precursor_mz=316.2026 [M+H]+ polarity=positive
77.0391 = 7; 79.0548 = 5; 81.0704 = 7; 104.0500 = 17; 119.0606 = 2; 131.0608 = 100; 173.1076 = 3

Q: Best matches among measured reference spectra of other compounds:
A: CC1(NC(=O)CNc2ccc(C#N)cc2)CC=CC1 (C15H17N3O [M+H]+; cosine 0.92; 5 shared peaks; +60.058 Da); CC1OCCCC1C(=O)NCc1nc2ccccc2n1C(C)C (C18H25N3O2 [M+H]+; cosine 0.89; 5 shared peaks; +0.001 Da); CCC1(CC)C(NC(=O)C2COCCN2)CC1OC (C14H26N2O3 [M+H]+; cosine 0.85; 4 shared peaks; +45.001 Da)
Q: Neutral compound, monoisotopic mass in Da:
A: 315.1947
Q: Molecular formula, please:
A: C18H25N3O2
Q: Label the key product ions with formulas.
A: 131.0608 C8H7N2+, 104.0500 C7H6N+, 81.0704 C6H9+, 79.0548 C6H7+, 77.0391 C6H5+
Q: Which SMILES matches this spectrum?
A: c1(CNC(=O)C(C)(O)C2CCC2)nc2ccccc2n1C(C)C
Q: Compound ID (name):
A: 2-cyclobutyl-2-hydroxy-N-{[1-(propan-2-yl)-1H-1,3-benzodiazol-2-yl]methyl}propanamide
Q: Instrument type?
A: Bruker timsTOF Pro 2
Q: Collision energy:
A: 60 eV
Q: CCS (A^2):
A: 178.7
